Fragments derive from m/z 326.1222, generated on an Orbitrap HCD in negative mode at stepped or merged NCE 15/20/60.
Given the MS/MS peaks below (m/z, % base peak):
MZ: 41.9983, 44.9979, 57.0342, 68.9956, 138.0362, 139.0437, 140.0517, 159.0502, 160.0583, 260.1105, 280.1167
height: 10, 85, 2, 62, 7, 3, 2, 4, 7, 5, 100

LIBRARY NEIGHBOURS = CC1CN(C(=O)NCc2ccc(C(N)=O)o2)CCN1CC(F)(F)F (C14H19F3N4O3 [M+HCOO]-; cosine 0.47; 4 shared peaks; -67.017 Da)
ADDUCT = [M+HCOO]-
NEUTRAL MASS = 281.1239
CANDIDATE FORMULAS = C12H18F3NO3 (+0.4 ppm), C10H15N7O3 (+1.3 ppm), C15H17F2NO2 (+4.5 ppm), C8H20N5O4P (-4.6 ppm); 8 CHNOPSFCl formulas within 5 ppm
FORMULA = C12H18F3NO3
FRAGMENTS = 280.1167 C12H17F3NO3-, 260.1105 C12H16F2NO3-, 160.0583 C7H8F2NO-, 159.0502 C7H7F2NO-, 138.0362 C7H5FNO-, 68.9956 CF3-, 44.9979 CHO2-, 41.9983 CNO-
SMILES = CC(C)(C)OC(=O)N1CCC(C(=O)C(F)(F)F)CC1
